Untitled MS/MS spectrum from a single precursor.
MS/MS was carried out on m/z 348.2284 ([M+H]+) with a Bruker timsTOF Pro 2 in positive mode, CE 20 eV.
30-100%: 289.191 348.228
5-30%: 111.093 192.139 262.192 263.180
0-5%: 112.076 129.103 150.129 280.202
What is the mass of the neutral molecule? 347.2209. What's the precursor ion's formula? C19H30N3O3+. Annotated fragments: 289.191 C17H25N2O2+; 262.192 C15H24N3O+; 192.139 C12H18NO+. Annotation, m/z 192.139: C12H18NO+. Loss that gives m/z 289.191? C2H5NO. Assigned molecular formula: C19H29N3O3. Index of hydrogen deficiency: 7. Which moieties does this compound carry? amide. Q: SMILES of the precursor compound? O=C(NCCNC(=O)C1CC1)C12CC3CC(CC(NC(C)=O)(C3)C1)C2.
